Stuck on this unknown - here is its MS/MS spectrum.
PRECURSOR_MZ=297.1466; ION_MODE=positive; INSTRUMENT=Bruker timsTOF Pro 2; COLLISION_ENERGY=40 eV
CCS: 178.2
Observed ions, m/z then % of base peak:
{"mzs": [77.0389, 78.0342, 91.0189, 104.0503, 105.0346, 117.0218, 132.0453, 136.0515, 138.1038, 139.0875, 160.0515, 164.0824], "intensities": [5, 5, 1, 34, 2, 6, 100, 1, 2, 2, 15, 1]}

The [M+H]+ assignment implies a neutral mass of 297.1466 - 1.0073 = 296.1393 Da.
Exam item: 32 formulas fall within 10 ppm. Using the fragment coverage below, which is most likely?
C12H17FN6O2 -1.3 ppm, 100%
C15H16N6O +2.6 ppm, 100%
C14H20N2O5 +7.1 ppm, 100%
Coverage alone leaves C15H16N6O and C14H20N2O5 tied. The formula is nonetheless C15H16N6O (+2.6 ppm, RDBE 11).
So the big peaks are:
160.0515 C8H6N3O+, loss of C7H11N3
104.0503 C7H6N+, loss of C8H11N5O
78.0342 C5H4N+, loss of C10H13N5O
77.0389 C6H5+, loss of C9H12N6O; phenyl
Explained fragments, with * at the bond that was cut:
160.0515 *C(=O)c1ccc2c(c1)nnn2C
Result: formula C15H16N6O, SMILES n1nc2cc(C(=O)Nc3cc(C4CC4)nn3C)ccc2n1C
